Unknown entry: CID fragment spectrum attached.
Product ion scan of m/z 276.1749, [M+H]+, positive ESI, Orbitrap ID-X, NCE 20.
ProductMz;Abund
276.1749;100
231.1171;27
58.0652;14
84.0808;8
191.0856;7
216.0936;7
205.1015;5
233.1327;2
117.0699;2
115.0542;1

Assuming [M+H]+, subtracting the adduct gives 276.1749 - 1.0073 = 275.1676 Da for the neutral.
6 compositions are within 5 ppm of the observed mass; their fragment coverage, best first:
C20H21N +0.8 ppm, 100%
C10H19F2N7 +2.3 ppm, 96%
C12H22F5N +1.4 ppm, 86%
C17H22FNO -3.3 ppm, 34%
On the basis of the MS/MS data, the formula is C20H21N (+0.8 ppm; 11 rings and double bonds).
Observed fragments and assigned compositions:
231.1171 C18H15+, loss of dimethylamine or ethylamine (C2H7N)
216.0936 C17H12+, loss of C3H10N
205.1015 C16H13+, loss of C4H9N
191.0856 C15H11+, loss of C5H11N
84.0808 C5H10N+, loss of C15H12
58.0652 C3H8N+, loss of C17H14; dimethyliminium
Fragment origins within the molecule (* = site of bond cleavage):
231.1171 *CCC=C1c2ccccc2C=Cc2ccccc21
216.0936 *CC=C1c2ccccc2C=Cc2ccccc21
205.1015 *C=C1c2ccccc2C=Cc2ccccc21
58.0652 *CN(C)C
The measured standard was cyclobenzaprine (C20H21N), SMILES CN(C)CCC=C1c2ccccc2C=Cc2ccccc21.
